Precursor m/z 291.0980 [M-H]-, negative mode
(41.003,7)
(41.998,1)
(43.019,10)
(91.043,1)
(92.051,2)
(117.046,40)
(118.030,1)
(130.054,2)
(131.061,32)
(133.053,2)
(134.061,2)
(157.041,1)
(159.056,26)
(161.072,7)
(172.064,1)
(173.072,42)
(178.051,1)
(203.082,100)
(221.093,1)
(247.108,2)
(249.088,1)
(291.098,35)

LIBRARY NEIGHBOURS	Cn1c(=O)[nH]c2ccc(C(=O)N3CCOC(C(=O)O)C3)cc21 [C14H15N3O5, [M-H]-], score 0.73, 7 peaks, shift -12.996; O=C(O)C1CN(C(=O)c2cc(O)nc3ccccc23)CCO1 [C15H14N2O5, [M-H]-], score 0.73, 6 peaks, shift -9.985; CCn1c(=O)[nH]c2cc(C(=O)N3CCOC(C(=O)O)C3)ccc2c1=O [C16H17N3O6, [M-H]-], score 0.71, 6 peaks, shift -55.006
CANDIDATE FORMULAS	C10H20F3O4P (+0.5 ppm), C14H16N2O5 (-2.2 ppm), C9H16F4N2O4 (+2.2 ppm), C10H12F4N6 (-2.3 ppm); 16 CHNOPSFCl formulas within 5 ppm
FORMULA	C14H16N2O5
SMILES	CC(=O)Nc1ccc(C(=O)N2CCOC(C(=O)O)C2)cc1
INSTRUMENT	Orbitrap ID-X, MSn scans merged into one pseudo-MS2
COLLISION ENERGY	NCE 20/30/40/60 merged
